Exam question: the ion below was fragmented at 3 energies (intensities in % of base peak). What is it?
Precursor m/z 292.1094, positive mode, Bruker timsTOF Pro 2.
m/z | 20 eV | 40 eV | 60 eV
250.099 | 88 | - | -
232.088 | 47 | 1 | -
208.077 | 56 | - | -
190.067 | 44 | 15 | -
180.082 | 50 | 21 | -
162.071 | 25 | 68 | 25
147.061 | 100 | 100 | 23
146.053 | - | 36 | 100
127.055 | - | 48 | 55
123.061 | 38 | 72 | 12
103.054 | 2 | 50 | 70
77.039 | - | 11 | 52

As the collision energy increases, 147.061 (C10H8F+) gives way to 146.053 (C10H7F+) as the dominant ion.
{"adduct": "[M+H]+", "fragments": "250.099 C12H13FN3O2+, 232.088 C12H11FN3O+, 208.077 C11H11FNO2+, 190.067 C11H9FNO+, 180.082 C10H11FNO+, 162.071 C10H9FN+, 147.061 C10H8F+, 146.053 C10H7F+", "formula": "C14H14FN3O3", "name": "5-(3-fluorophenyl)-1-(5-methyl-1,2,4-oxadiazole-3-carbonyl)pyrrolidin-3-ol", "smiles": "Cc1nc(C(=O)N2CC(O)CC2c2cccc(F)c2)no1"}
